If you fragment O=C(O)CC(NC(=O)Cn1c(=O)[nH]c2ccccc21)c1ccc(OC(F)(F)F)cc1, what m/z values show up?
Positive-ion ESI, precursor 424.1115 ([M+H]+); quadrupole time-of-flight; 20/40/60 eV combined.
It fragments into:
mass, INTENSITY
77.039, 0.11
101.039, 0.02
119.061, 0.23
147.056, 1.00
163.037, 0.06
175.051, 0.36
187.037, 0.09
190.048, 0.18
191.032, 0.38
192.077, 0.27
215.032, 0.26
233.042, 0.06
364.090, 0.11
406.101, 0.04
424.112, 0.08
CCS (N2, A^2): 198.7
